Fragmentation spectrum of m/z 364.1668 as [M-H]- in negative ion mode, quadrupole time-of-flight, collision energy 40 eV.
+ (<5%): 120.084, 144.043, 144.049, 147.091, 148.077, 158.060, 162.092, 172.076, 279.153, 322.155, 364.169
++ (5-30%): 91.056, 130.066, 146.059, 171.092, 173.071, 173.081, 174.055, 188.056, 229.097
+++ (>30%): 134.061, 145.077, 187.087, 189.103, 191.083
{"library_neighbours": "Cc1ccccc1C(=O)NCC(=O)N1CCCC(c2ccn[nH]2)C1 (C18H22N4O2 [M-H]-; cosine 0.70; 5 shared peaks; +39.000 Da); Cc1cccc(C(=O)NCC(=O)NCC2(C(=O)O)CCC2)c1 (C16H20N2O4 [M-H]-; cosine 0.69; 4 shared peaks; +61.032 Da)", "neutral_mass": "365.1739", "candidate_formulas": "C12H25FN7O3P (+0.1 ppm), C21H23N3O3 (+0.4 ppm), C14H28F4NO3P (-0.6 ppm), C17H27F3NO2P (+2.5 ppm), C15H25F2N3O5 (-5.9 ppm); 54 CHNOPSFCl formulas within 10 ppm", "formula": "C21H23N3O3", "precursor_ion": "C21H22N3O3-", "smiles": "CC(=O)Nc1cccc2c1CCN(C(=O)CNC(=O)c1ccccc1C)C2"}
